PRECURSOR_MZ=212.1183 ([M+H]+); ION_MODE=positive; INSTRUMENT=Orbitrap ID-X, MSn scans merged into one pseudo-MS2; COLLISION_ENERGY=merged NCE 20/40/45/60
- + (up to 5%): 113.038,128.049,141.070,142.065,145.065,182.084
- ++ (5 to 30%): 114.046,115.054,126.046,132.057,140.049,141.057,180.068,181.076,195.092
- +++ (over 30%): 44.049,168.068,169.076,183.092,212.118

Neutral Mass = 211.1109
Precursor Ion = C13H14N3+
Fragments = 195.092 C13H11N2+; 183.092 C12H11N2+; 181.076 C12H9N2+; 180.068 C12H8N2+; 169.076 C11H9N2+; 168.068 C11H8N2+; 141.057 C10H7N+; 44.049 C2H6N+
Neutral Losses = H3N (ammonia) to 195.092
Formula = C13H13N3
Rdbe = 9
Class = Organoheterocyclic compounds > Benzazepines
Groups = secondary amine; benzene ring; piperidine
Smiles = c1cnc2cc3c(cc2n1)C1CNCC3C1
Name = Varenicline
